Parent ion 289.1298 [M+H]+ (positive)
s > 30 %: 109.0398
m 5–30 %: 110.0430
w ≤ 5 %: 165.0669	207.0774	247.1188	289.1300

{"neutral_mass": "288.1222", "formula": "C14H16N4O3", "fragments": "109.0398 C5H5N2O+", "smiles": "COc1ccc(NC(C)=O)cc1NC(=O)c1cnn(C)c1", "instrument": "Bruker timsTOF Pro 2", "collision_energy": "20 eV", "ccs": "166.8"}
